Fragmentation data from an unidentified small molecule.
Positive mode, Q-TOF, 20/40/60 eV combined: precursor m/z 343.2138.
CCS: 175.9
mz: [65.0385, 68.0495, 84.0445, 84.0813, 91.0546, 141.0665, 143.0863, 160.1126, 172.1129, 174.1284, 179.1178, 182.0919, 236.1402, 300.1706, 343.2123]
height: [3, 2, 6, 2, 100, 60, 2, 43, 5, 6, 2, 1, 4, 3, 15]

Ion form [M+H]+; neutral M computed as 343.2138 - 1.0073 = 342.2065.
33 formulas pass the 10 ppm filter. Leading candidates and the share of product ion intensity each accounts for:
C16H27FN4O3 -0.6 ppm, 94%
C17H31N2O3P -2.1 ppm, 93%
C19H26N4O2 +2.8 ppm, 99%
C16H30N4O2S -7.1 ppm, 94%
C12H23FN10O +7.3 ppm, 73%
Best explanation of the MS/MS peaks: C19H26N4O2 (+2.8 ppm, RDBE 9).
The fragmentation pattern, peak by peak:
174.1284 C12H16N+, loss of C7H11N3O2
172.1129 C12H14N+, loss of C7H13N3O2
160.1126 C11H14N+, loss of C8H13N3O2
141.0665 C6H9N2O2+, loss of C13H18N2
91.0546 C7H7+, loss of C12H20N4O2; benzyl/tropylium
Here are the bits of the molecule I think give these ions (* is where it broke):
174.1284 *CC1CCN(Cc2ccccc2)C1
172.1129 *CC1CCN(Cc2ccccc2)C1
160.1126 *C1CCN(Cc2ccccc2)C1
141.0665 *c1cc(=O)n(C)c(=O)n1C
Everything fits 6-{[(1-benzylpyrrolidin-3-yl)methyl](methyl)amino}-1,3-dimethyl-1,2,3,4-tetrahydropyrimidine-2,4-dione, C19H26N4O2, SMILES CN(CC1CCN(Cc2ccccc2)C1)c1cc(=O)n(C)c(=O)n1C.
Configuration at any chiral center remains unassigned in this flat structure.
